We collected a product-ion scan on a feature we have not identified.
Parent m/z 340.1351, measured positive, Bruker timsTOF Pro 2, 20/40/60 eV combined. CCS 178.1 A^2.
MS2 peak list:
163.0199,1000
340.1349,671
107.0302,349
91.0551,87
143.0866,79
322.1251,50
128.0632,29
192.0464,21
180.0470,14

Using [M+H]+, the arithmetic 340.1351 - 1.0073 gives 339.1278 Da for M.
Mass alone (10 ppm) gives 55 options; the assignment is C20H18FNO3, error +2.2 ppm, RDBE 12.
Product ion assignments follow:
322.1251 C20H17FNO2+, loss of water (H2O)
163.0199 C9H4FO2+, loss of C11H15NO
107.0302 C7H4F+, loss of C13H15NO3
Substructures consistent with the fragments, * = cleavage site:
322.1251 *C1CN(C(=O)c2cc3cc(F)ccc3o2)CC1Cc1ccccc1
163.0199 *C(=O)c1cc2cc(F)ccc2o1
We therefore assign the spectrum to O=C(c1cc2cc(F)ccc2o1)N1CC(O)C(Cc2ccccc2)C1, a compound of formula C20H18FNO3.
